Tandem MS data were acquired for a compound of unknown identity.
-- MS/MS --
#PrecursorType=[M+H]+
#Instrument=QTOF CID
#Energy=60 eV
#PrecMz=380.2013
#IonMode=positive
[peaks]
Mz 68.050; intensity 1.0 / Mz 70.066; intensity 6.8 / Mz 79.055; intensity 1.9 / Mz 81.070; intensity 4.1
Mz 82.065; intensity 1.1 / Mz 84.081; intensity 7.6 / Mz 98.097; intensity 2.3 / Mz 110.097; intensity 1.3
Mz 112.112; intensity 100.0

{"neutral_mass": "379.1930", "precursor_ion": "C19H30N3O3S+", "fragments": "112.112 C7H14N+; 84.081 C5H10N+; 81.070 C6H9+; 70.066 C4H8N+", "diagnostic_ions": "84.081 = tetrahydropyridinium (piperidine type)", "formula": "C19H29N3O3S", "rdbe": "7", "groups": "tertiary amine, sulfonamide, benzene ring, piperidine, piperazine", "smiles": "CN1CCCCC1CN1CCN(S(=O)(=O)c2cccc3c2OCC3)CC1"}
